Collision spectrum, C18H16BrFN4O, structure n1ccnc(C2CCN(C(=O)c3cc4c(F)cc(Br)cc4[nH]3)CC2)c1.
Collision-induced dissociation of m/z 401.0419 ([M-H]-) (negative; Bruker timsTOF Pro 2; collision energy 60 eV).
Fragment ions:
78.919 <888> [Br-]; 93.048 <22>; 132.025 <66> [C8H3FN-]; 210.942 <177> [C8H3BrFN-]; 211.952 <999> [C8H4BrFN-]; 280.975 <22> [C11H7BrFN2O-]
